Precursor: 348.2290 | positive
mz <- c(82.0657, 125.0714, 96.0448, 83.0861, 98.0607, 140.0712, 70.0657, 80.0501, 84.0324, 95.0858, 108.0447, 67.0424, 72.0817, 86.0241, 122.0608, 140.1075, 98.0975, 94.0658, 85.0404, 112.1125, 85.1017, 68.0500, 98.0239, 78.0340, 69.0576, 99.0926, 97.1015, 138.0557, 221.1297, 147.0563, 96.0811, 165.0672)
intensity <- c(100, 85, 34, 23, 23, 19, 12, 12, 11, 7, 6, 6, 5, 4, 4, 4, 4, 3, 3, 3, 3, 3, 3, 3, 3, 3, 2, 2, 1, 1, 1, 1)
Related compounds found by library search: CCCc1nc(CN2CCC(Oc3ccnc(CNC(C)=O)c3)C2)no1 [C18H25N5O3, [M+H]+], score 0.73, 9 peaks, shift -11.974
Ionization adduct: [M+H]+
Neutral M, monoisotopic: 347.2209
Based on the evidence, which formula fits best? C19H29N3O3
What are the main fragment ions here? 140.0712 C7H10NO2+; 125.0714 C6H9N2O+; 98.0607 C5H8NO+; 96.0448 C5H6NO+; 83.0861 C6H11+; 82.0657 C5H8N+; 80.0501 C5H6N+; 70.0657 C4H8N+
Give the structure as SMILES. C=C(C)C(C)(C)C(=O)N1CC2C(C1)C2NC(=O)CC(=O)NCC1CC1
Instrument: Bruker timsTOF Pro 2
Which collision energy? 40 eV
CCS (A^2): 199.2
